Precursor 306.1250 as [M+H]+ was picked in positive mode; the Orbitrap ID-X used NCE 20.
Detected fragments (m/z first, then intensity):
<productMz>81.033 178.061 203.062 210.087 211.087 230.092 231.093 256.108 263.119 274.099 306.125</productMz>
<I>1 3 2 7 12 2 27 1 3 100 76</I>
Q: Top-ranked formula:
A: C15H16FN3O3
Q: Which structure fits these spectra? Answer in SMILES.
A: COCCN1CC2=C(C1=O)C(c1ccccc1F)NC(=O)N2
